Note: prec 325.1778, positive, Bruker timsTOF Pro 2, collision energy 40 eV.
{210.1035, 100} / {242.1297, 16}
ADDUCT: [M+H]+
NEUTRAL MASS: 324.1699
FORMULA: C17H20N6O
FRAGMENTS: 242.1297 C14H16N3O+; 210.1035 C13H12N3+
SMILES: n1cn(C)c(C2CC(OC)CN2c2nc(C)c3ccccc3n2)n1
